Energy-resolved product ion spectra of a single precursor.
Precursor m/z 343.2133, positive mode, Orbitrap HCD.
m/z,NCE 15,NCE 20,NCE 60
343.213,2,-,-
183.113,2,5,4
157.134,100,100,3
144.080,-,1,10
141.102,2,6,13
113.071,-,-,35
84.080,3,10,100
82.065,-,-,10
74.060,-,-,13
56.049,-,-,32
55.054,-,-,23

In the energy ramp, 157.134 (C8H17N2O+) starts as the base peak and 84.080 (C5H10N+) ends as it.
{"adduct": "[M+H]+", "fragments": "157.134 C8H17N2O+, 141.102 C7H13N2O+, 113.071 C5H9N2O+, 84.080 C5H10N+, 82.065 C5H8N+, 74.060 C3H8NO+, 56.049 C3H6N+, 55.054 C4H7+", "formula": "C19H26N4O2", "smiles": "[nH]1ccc2c(CCNC(=O)N3CCC(N(C)C(C)=O)CC3)cccc12"}
